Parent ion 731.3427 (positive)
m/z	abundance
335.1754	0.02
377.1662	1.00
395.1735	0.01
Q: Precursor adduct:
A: [2M+Na]+
Q: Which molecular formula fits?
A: C18H24F2N2O3
Q: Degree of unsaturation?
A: 7
Q: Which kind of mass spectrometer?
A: Bruker timsTOF Pro 2
Q: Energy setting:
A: 40 eV
Q: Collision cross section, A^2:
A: 284.9
